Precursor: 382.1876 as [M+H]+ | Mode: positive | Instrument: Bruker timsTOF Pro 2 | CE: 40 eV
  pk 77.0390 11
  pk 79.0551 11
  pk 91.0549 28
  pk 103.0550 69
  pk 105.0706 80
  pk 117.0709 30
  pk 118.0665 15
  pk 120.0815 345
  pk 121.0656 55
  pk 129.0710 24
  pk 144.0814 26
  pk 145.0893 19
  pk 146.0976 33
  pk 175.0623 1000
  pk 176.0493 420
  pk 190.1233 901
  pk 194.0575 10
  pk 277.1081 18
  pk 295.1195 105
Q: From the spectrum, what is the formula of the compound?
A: C20H23N5O3
Q: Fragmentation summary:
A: 295.1195 C16H15N4O2+, 190.1233 C12H16NO+, 175.0623 C8H7N4O+, 146.0976 C10H12N+, 120.0815 C8H10N+, 117.0709 C9H9+, 105.0706 C8H9+, 103.0550 C8H7+
Q: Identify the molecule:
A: 4-hydroxy-1-methyl-N-[2-(morpholin-4-yl)-1-phenylethyl]-1H-pyrazolo[3,4-b]pyridine-5-carboxamide
Q: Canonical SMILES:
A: Cn1ncc2c(O)c(C(=O)NC(CN3CCOCC3)c3ccccc3)cnc21
